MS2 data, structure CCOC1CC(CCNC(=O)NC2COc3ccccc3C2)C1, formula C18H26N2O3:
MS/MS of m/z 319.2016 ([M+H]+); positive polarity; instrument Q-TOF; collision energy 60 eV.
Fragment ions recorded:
BEGIN PEAKS
77.040/19%
79.055/26%
81.071/4%
103.055/18%
105.071/100%
107.050/10%
115.055/3%
133.066/29%
END PEAKS
